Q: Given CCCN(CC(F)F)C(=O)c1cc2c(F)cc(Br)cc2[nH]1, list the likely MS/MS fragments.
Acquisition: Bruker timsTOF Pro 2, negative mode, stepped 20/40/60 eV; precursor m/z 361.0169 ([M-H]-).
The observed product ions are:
| m/z | rel. int. | ion |
|---|---|---|
| 78.9190 | 70 | Br- |
| 278.9583 | 100 | C11H5BrFN2O- |
| 321.0060 | 29 | C14H11BrFN2O- |
| 341.0118 | 22 | C14H12BrF2N2O- |
| 361.0176 | 19 | C14H13BrF3N2O- |
CCS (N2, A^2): 168.4
